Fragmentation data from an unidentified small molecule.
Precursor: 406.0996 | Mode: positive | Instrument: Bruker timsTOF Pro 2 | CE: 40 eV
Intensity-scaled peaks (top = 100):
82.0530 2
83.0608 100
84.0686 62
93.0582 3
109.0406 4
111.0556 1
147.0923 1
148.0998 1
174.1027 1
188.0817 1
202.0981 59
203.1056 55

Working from [M+H]+: M = 406.0996 - 1.0073 = 405.0923 Da.
Taking C19H20ClN3O3S from the 190 candidates at 10 ppm (+2.3 ppm error, RDBE 11).
What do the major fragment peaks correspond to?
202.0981 C11H12N3O+, loss of C8H9ClO2S
84.0686 C4H8N2+, loss of C15H13ClNO3S
83.0608 C4H7N2+, loss of C15H14ClNO3S
Solution: 4-chloro-N-(1,5-dimethyl-3-oxo-2-phenyl-2,3-dihydro-1H-pyrazol-4-yl)-2,5-dimethylbenzene-1-sulfonamide (C19H20ClN3O3S), SMILES Cc1cc(S(=O)(=O)Nc2c(C)n(C)n(-c3ccccc3)c2=O)c(C)cc1Cl.
